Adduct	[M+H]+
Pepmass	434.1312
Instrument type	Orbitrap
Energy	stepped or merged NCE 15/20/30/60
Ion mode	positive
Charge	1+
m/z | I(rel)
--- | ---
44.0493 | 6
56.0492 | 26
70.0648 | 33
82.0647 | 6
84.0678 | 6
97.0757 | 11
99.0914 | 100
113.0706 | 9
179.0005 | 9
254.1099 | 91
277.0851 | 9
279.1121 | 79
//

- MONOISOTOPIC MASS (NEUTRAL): 433.1229
- Precursor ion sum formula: C19H19ClF2N7O+
- Fragment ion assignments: 279.1121 C12H16ClN6+; 254.1099 C12H14F2N3O+; 99.0914 C5H11N2+; 70.0648 C4H8N+; 56.0492 C3H6N+
- Determine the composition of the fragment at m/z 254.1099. C12H14F2N3O+
- To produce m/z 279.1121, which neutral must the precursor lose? C7H3F2NO
- Write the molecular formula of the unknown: C19H18ClF2N7O
- how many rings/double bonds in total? 13
- Annotated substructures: tertiary amine, urea, benzene ring, piperazine, aryl fluoride, aryl chloride
- What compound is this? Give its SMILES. O=C(Nc1c(F)cccc1F)N1CCN(Cc2nnnn2-c2ccc(Cl)cc2)CC1
